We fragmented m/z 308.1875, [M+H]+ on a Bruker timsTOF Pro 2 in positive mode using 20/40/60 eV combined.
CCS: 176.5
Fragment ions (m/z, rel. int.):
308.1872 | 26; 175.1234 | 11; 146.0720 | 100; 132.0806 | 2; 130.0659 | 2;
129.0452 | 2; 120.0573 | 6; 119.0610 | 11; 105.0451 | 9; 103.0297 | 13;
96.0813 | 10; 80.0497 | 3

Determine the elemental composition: C18H21N5
Exam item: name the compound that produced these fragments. 6-[methyl({[(2R,3S)-1-methyl-2-(pyridin-3-yl)pyrrolidin-3-yl]methyl})amino]pyridine-3-carbonitrile
Structure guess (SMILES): n1cc(C#N)ccc1N(C)CC1CCN(C)C1c1cccnc1
